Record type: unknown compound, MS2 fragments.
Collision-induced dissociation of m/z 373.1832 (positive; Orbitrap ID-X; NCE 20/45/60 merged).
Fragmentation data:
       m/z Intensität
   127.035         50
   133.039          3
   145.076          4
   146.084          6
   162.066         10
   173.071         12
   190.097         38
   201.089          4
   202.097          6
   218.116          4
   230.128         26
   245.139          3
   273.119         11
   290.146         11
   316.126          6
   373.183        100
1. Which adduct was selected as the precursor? [M+H]+
2. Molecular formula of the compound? C20H22F2N4O
3. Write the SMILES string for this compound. O=C(NC1CC1)c1ccc(N2CCC(NCc3ccc(F)c(F)c3)C2)nc1
4. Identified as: N-CYCLOPROPYL-6-(3-{[(3,4-DIFLUOROPHENYL)METHYL]AMINO}PYRROLIDIN-1-YL)PYRIDINE-3-CARBOXAMIDE
